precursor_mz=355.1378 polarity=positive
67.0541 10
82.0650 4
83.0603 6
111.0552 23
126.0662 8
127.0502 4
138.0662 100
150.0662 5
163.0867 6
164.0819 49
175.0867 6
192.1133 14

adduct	[M+H]+
candidate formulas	C16H17F3N4O2 (+0.5 ppm), C17H21F2N2O2P (-1.0 ppm), C15H28Cl2N2OS (+1.6 ppm), C12H24FN4O3PS (+4.1 ppm); 43 CHNOPSFCl formulas within 5 ppm
formula	C16H17F3N4O2
smiles	FC(F)(F)c1cccc(OCC2CCN(c3nccn(C)c3=O)C2)n1
instrument	Orbitrap ID-X
collision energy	NCE 60
